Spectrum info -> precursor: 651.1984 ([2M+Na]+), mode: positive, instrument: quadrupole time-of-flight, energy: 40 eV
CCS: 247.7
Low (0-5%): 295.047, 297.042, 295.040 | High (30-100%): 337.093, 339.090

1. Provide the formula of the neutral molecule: C14H19ClN2O4
